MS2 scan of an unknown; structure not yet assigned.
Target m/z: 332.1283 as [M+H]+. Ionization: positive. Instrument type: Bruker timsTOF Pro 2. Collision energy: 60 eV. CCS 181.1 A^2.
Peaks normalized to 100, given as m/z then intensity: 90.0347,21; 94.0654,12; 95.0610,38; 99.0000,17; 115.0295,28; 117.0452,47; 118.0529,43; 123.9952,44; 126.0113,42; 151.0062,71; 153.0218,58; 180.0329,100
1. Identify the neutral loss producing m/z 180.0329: C8H12N2O
2. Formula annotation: C16H18ClN5O
3. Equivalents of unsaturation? 10
4. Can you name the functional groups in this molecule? alcohol, aniline nitrogen, nitrile, pyridine, pyrrolidine, pyrazole, aryl chloride
5. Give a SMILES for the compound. C(#N)c1c(N2CC(CO)C(c3cnn(C)c3)C2)ncc(Cl)c1C
